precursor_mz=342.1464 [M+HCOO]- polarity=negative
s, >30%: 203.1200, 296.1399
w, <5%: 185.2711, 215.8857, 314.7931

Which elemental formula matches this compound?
C17H19N3O2
Major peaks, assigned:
296.1399 C17H18N3O2-; 203.1200 C12H15N2O-
Sum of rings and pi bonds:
10
Putative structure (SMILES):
O=C(NC1CCN(C(=O)c2cc[nH]c2)CC1)c1ccccc1
Which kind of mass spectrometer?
Bruker timsTOF Pro 2
Energy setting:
20 eV
CCS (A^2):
271.1
